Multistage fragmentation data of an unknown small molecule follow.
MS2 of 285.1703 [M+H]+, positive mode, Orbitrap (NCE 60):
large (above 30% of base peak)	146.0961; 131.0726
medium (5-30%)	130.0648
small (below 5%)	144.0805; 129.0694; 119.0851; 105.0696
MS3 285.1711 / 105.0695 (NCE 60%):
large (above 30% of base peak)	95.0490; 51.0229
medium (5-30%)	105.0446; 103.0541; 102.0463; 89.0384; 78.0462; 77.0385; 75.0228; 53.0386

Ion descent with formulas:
C16H21N4O+, minus C8H12N4O gives C8H9+
Formula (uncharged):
C16H20N4O
SMILES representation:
Cc1ccc2c(c1)N(Cc1nnc3n1CCOCC3)CC2
